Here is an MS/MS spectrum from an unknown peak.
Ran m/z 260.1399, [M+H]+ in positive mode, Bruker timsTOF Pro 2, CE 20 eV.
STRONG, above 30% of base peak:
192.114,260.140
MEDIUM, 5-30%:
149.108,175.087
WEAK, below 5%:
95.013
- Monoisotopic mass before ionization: 259.1321
- What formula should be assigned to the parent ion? C14H18N3O2+
- What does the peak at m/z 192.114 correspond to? C10H14N3O+
- Candidate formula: C14H17N3O2
- Ring/double-bond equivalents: 8
- Notes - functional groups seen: amide; piperidine; furan; pyrazole
- Structure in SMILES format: c1c(C2CCCN(C(=O)c3ccco3)C2)n[nH]c1C
